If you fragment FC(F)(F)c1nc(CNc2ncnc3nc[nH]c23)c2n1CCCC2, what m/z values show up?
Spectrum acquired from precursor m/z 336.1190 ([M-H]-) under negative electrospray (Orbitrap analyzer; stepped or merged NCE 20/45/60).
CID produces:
above 30% of base peak: 134.0466 [C5H4N5-] 336.1189 [C14H13F3N7-]. 5-30%: 107.0359 133.0389 [C5H3N5-]. below 5%: 92.0249 132.0311 [C5H2N5-] 146.0467 [C6H4N5-].
